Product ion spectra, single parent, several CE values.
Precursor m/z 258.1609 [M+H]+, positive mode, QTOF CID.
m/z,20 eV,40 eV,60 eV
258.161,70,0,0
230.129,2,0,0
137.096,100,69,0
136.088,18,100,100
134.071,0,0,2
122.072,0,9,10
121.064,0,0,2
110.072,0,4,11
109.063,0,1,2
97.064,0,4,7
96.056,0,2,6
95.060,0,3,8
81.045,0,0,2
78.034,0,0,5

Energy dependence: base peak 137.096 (C9H13O+) at low CE -> 136.088 (C7H10N3+) at high CE.
{"formula": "C15H19N3O", "smiles": "CCc1ccccc1OCc1nnc2n1CCCC2"}
